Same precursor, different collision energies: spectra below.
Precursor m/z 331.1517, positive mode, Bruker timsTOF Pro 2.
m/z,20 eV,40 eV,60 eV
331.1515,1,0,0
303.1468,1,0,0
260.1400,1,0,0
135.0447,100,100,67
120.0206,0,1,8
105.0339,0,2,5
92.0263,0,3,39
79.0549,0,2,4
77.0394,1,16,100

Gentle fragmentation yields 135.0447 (C8H7O2+) as the main ion, while stronger fragmentation makes 77.0394 (C6H5+) the main ion.
Question: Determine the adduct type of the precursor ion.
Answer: [M+H]+
Question: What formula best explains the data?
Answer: C15H18N6O3
Question: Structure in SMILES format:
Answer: O=C(Cn1cnnn1)N1CCN(C(=O)c2ccccc2OC)CC1
